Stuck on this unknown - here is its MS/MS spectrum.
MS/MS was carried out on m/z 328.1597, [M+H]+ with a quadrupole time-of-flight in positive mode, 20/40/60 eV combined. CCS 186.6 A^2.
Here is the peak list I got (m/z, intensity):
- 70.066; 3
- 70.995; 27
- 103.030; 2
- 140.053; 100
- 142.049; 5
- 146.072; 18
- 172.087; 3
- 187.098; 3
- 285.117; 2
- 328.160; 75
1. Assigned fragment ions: 146.072 C8H8N3+, 140.053 C7H10NS+
2. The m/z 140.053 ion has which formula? C7H10NS+
3. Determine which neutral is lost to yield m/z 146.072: C9H14N2S
4. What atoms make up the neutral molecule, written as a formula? C17H21N5S
5. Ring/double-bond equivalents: 10
6. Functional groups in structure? tertiary amine; aniline nitrogen; nitrile; pyridine; piperazine; thiazole
7. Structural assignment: CC(C)c1nc(CN2CCN(c3cc(C#N)ccn3)CC2)cs1
